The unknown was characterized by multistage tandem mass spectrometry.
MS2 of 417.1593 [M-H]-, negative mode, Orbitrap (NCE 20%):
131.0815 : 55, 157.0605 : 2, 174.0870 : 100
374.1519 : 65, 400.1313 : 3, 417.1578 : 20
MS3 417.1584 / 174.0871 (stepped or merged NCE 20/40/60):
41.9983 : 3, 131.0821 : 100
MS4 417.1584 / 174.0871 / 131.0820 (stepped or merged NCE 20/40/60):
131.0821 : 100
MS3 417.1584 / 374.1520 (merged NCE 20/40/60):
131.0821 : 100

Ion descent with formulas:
C20H25N4O4S-, minus C14H13NOS gives C6H12N3O3-, minus CHNO gives C5H11N2O2-
C20H25N4O4S-, minus CHNO gives C19H24N3O3S-
{"formula": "C20H26N4O4S", "smiles": "CC(C)c1ccc(-c2nc(CC(=O)NC(CCCNC(N)=O)C(=O)O)cs2)cc1"}
